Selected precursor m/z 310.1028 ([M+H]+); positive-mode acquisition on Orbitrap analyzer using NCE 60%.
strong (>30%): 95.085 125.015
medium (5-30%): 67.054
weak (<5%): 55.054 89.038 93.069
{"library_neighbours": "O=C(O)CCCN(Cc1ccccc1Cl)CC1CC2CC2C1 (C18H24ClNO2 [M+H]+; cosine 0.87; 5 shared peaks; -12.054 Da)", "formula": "C16H20ClNOS", "fragments": "125.015 C7H6Cl+; 95.085 C7H11+; 67.054 C5H7+", "rdbe": "7", "smiles": "O=C(CSCc1ccccc1Cl)NC1CC2CCC1C2"}
